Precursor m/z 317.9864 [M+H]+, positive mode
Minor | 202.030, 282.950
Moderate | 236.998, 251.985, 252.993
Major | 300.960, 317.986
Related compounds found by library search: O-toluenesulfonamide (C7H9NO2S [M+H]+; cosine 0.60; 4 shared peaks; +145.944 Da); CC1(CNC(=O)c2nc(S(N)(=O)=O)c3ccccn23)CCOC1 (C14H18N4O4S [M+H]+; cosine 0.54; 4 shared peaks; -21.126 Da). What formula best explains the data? C11H9Cl2N3O2S. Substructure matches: aniline nitrogen; sulfonamide; benzene ring; pyridine; aryl chloride. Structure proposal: c1(Nc2cccc(Cl)c2Cl)ncccc1S(N)(=O)=O. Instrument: Orbitrap ID-X. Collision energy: 20% (normalized).
